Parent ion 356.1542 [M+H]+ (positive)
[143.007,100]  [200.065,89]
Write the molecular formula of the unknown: C17H23ClFN3O2. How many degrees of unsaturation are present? 7. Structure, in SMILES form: CC(C(=O)N1CCCC(C(N)=O)C1)N(C)Cc1cc(Cl)ccc1F. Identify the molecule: 1-(2-{[(5-chloro-2-fluorophenyl)methyl](methyl)amino}propanoyl)piperidine-3-carboxamide. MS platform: Bruker timsTOF Pro 2. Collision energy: 40 eV. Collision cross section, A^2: 177.6.
